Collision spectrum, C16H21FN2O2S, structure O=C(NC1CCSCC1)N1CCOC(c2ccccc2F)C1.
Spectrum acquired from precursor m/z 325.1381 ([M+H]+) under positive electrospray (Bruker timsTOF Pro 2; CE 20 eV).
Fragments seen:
peakList = [(325.1389,46,"C16H22FN2O2S+"),(225.1046,5),(208.0779,33,"C11H11FNO2+"),(182.0985,100,"C10H13FNO+"),(180.0827,3,"C10H11FNO+"),(101.0420,3,"C5H9S+"),(72.0447,7,"C3H6NO+"),(70.0291,2,"C3H4NO+")]
